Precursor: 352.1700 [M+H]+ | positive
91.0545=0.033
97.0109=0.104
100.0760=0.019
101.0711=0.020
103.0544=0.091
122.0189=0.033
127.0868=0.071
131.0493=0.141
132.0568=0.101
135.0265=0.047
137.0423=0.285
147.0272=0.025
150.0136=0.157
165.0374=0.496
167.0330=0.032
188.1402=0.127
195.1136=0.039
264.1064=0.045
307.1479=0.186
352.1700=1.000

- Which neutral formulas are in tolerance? C16H30ClNO3S (-2.2 ppm), C17H25N3O3S (+3.0 ppm), C13H25N3O8 (-4.1 ppm), C14H23F2N3O5 (+6.1 ppm), C11H25ClF3N5O2 (-6.2 ppm); 48 CHNOPSFCl formulas within 10 ppm
- Deduce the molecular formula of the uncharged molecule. C17H25N3O3S
- Annotate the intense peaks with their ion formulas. 307.1479 C16H23N2O2S+; 264.1064 C14H18NO2S+; 188.1402 C8H18N3O2+; 165.0374 C9H9OS+; 137.0423 C8H9S+; 135.0265 C8H7S+; 127.0868 C6H11N2O+; 97.0109 C5H5S+
- Moieties: amide; tertiary amine; morpholine; thiophene
- In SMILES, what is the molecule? Cc1ccsc1C1CC1C(=O)N1CCOC(CN(C)CC(N)=O)C1
- What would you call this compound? 2-[methyl({4-[2-(3-methylthiophen-2-yl)cyclopropanecarbonyl]morpholin-2-yl}methyl)amino]acetamide
- Instrument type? Bruker timsTOF Pro 2
- Energy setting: stepped 20/40/60 eV
- CCS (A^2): 181.6
